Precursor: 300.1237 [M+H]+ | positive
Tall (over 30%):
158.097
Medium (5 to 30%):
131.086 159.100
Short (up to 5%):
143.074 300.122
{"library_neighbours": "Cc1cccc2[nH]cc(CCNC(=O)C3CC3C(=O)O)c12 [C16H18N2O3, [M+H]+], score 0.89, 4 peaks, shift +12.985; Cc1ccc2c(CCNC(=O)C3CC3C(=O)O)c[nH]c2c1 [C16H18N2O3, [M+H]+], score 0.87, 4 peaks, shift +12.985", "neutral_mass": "299.1158", "formula": "C17H17NO4", "precursor_ion": "C17H18NO4+", "name": "2-[2-({[6-(hydroxymethyl)-4-oxo-4H-pyran-3-yl]oxy}methyl)phenyl]-2-methylpropanenitrile", "smiles": "CC(C)(C#N)c1ccccc1COc1coc(CO)cc1=O", "instrument": "Bruker timsTOF Pro 2", "collision_energy": "20 eV", "ccs": "240.4"}
